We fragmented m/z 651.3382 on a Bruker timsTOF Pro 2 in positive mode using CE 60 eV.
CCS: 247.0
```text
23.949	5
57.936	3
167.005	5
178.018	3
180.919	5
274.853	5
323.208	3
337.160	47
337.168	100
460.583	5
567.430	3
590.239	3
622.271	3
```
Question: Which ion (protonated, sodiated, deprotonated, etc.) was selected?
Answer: [2M+Na]+
Question: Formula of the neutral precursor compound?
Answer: C17H22N4O2
